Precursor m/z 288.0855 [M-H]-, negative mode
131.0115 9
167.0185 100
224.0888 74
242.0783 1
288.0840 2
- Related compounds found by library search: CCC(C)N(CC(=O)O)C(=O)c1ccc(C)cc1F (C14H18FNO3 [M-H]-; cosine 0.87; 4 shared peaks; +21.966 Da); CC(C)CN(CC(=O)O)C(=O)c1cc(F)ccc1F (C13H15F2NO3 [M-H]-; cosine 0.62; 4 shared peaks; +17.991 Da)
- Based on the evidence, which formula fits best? C13H14F3NO3
- Ion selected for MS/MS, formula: C13H13F3NO3-
- For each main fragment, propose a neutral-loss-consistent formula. 224.0888 C12H12F2NO-; 167.0185 C8H3F2NO-; 131.0115 C6H2F3-
- 2D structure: CCC(C)N(CC(=O)O)C(=O)c1ccc(F)c(F)c1F
- MS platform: Bruker timsTOF Pro 2
- CE: 20 eV
- CCS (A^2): 160.2
